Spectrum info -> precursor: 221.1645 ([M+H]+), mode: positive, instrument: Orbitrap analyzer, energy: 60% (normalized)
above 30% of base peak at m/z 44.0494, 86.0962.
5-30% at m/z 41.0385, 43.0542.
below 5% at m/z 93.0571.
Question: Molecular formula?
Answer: C13H20N2O
Question: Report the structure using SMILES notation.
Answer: CCCNC(C)C(=O)Nc1ccccc1C
Question: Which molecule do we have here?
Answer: prilocaine
